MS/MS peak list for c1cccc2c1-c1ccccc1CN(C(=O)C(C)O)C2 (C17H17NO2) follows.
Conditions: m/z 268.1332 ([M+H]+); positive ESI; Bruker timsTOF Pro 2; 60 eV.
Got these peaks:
30-100%: 178.078. 5-30%: 151.055 152.062 165.070 167.086 176.063 177.070.
